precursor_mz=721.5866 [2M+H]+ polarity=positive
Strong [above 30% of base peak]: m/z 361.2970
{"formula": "C21H36N4O", "fragments": "361.2970 C21H37N4O+", "rdbe": "6", "instrument": "Bruker timsTOF Pro 2", "collision_energy": "20 eV", "ccs": "279.1"}
